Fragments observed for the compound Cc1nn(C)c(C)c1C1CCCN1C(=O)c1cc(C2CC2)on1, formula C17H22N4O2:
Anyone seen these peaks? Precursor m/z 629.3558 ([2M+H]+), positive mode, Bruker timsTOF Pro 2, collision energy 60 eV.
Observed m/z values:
strong (>30%): 136.039 205.097
medium (5-30%): 70.065 81.046 96.044 206.092
